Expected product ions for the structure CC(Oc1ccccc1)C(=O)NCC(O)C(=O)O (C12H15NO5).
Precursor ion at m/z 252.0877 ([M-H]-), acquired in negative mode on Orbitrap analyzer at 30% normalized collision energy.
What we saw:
41.998:22[CNO-] 43.019:5[C2H3O-] 44.998:29[CHO2-] 71.014:14[C3H3O2-] 84.009:9[C3H2NO2-] 89.024:12[C3H5O3-] 92.051:99 93.035:100[C6H5O-] 104.035:52[C3H6NO3-] 112.041:18[C5H6NO2-] 118.067:4[C8H8N-] 130.051:9[C5H8NO3-] 134.061:19[C8H8NO-] 158.046:10[C6H8NO4-] 162.056:6[C9H8NO2-] 164.072:53[C9H10NO2-] 165.056:4 180.067:15 206.083:5[C11H12NO3-] 252.088:66[C12H14NO5-]
